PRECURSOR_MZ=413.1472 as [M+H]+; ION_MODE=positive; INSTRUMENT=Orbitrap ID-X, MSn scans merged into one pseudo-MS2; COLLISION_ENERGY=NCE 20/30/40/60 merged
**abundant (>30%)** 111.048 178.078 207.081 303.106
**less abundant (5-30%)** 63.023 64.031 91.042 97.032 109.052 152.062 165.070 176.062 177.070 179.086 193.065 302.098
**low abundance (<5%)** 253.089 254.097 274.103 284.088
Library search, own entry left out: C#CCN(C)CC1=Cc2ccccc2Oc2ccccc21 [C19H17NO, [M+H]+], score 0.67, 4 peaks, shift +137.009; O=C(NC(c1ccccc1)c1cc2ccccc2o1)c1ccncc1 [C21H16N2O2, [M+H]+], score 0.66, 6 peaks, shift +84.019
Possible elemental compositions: C18H25FN4O2S2 (-0.9 ppm), C26H18F2N2O (+2.9 ppm), C13H26ClF4N4O2P (-4.6 ppm); 93 CHNOPSFCl formulas within 5 ppm
Identify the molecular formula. C26H18F2N2O
Write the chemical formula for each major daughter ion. 303.106 C20H14FNO+, 207.081 C15H11O+, 178.078 C14H10+
What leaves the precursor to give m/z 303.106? C6H5FN
Groups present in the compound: ketone; benzene ring; pyridine; aryl fluoride
Translate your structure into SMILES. O=C1c2ccccc2C(Cc2ccnc(F)c2)(Cc2ccnc(F)c2)c2ccccc21
